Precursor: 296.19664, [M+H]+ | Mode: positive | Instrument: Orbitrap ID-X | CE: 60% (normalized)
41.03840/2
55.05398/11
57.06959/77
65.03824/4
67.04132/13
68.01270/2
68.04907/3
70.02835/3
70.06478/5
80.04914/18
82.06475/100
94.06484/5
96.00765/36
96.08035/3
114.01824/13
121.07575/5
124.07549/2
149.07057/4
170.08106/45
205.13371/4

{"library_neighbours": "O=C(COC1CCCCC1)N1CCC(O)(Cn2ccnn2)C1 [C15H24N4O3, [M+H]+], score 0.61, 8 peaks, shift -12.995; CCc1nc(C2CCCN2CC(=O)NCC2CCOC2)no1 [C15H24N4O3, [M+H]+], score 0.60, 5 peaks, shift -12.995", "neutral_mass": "295.1896", "formula": "C15H25N3O3", "fragments": "96.00765 C4H2NO2+; 94.06484 C6H8N+; 82.06475 C5H8N+; 80.04914 C5H6N+; 70.06478 C4H8N+; 67.04132 C4H5N+; 57.06959 C4H9+; 55.05398 C4H7+", "smiles": "CCOC1CN(C(=O)c2coc(C(C)(C)C)n2)CC1CN"}
